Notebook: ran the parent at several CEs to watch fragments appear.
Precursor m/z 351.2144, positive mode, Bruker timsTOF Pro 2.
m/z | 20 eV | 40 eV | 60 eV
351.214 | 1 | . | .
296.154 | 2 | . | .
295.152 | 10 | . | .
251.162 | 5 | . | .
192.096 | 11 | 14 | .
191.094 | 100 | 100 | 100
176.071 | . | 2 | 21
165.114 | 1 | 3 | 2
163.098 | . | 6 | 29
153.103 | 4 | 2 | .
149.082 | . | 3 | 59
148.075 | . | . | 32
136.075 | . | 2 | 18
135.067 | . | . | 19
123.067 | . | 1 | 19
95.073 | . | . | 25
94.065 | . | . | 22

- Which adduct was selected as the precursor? [M+H]+
- Best-fit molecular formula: C16H26N6O3
- Molecular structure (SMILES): CC(C)(C)OC(=O)NCCNC(=O)C1=C(C)N(C)c2ncnn2C1C
